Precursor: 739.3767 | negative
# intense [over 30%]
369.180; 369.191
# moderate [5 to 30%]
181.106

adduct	[2M-H]-
formula	C19H23FN6O
instrument	Bruker timsTOF Pro 2
collision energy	20/40/60 eV combined
ccs	258.5
